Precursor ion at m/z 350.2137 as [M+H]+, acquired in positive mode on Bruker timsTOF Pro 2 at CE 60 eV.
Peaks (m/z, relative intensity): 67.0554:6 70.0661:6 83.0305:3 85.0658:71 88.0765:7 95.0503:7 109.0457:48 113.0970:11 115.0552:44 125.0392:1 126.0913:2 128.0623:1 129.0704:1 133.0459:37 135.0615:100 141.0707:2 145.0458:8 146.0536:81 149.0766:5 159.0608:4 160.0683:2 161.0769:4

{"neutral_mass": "349.2053", "precursor_ion": "C20H29FNO3+", "fragments": "146.0536 C10H7F+, 145.0458 C10H6F+, 135.0615 C9H8F+, 133.0459 C9H6F+, 113.0970 C7H13O+, 109.0457 C7H6F+, 88.0765 C4H10NO+, 85.0658 C5H9O+", "diagnostic_ions": "109.0457 = fluorobenzyl", "formula": "C20H28FNO3", "rdbe": "7", "groups": "amide, benzene ring, aryl fluoride", "smiles": "CCOC1(C(=O)N(C)C2CCOC(c3ccc(F)cc3)C2)CCCC1"}
